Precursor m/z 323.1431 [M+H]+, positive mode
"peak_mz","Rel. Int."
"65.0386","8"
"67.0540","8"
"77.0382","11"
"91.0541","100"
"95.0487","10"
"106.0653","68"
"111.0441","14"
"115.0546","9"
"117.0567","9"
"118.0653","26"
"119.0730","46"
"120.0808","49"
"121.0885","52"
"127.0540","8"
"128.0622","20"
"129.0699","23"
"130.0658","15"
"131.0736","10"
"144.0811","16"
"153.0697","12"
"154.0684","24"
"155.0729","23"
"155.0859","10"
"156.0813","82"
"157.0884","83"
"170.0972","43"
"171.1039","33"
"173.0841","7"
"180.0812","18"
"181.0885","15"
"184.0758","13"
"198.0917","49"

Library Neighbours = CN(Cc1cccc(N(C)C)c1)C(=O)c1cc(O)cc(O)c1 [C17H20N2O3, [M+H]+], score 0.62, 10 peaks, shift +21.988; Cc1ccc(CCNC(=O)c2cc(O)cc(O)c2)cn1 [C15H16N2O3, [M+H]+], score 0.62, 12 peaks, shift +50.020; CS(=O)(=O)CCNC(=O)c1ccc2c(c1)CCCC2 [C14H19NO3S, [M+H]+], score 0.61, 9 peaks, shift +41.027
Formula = C16H22N2O3S
Fragments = 121.0885 C8H11N+; 120.0808 C8H10N+; 119.0730 C8H9N+; 106.0653 C7H8N+; 91.0541 C7H7+
Smiles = Cc1cc(S(=O)(=O)Nc2cc(CN(C)C)ccc2C)c(C)o1
Instrument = Bruker timsTOF Pro 2
Collision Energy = 60 eV
Ccs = 178.2
